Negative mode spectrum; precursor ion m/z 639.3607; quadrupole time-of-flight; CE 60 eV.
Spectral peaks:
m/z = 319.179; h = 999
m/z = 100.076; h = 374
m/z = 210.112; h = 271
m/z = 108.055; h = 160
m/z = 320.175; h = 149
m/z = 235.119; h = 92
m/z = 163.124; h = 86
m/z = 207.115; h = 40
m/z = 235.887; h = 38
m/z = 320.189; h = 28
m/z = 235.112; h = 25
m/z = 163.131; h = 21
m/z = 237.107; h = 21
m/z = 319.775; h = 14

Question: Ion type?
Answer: [2M-H]-
Question: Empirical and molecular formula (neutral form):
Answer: C16H24N4O3
Question: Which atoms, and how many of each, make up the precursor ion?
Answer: C32H47N8O6-
Question: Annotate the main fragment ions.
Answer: 319.179 C16H23N4O3-; 108.055 C5H6N3-; 100.076 C5H10NO-
Question: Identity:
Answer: (3S,4R)-3-(4-cyclopropyl-1H-1,2,3-triazol-1-yl)-4-(3-methylbutanamido)cyclopentane-1-carboxylic acid
Question: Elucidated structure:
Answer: CC(C)CC(=O)NC1CC(C(=O)O)CC1n1cc(C2CC2)nn1
